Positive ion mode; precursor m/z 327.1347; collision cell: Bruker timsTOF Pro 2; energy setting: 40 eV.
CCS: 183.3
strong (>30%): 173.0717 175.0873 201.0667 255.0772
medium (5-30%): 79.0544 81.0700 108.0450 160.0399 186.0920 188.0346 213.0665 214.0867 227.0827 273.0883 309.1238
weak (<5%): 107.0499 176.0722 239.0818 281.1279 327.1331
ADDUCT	[M+H]+
FRAGMENTS	255.0772 C14H11N2O3+; 175.0873 C10H11N2O+; 173.0717 C10H9N2O+
FORMULA	C18H18N2O4
NAME	6-[(2-cyclopropyl-1,3-benzoxazol-5-yl)carbamoyl]cyclohex-3-ene-1-carboxylic acid
SMILES	O=C(O)C1CC=CCC1C(=O)Nc1ccc2oc(C3CC3)nc2c1
